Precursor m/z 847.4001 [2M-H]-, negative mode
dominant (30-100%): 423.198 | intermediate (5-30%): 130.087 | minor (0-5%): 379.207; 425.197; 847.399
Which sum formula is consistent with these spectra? C21H32N2O5S. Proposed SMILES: CC(C)CC(NC(=O)CCc1ccc(S(=O)(=O)N2CCCCCC2)cc1)C(=O)O. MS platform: Bruker timsTOF Pro 2. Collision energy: stepped 20/40/60 eV. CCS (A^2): 279.7.
